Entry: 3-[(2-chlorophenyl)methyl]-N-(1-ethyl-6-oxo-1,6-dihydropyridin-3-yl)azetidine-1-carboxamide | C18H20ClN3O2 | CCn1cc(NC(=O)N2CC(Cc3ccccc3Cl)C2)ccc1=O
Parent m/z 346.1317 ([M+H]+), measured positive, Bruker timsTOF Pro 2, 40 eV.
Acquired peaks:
119.0245 / 14, 137.0353 / 65, 165.0666 / 100
CCS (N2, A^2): 191.0
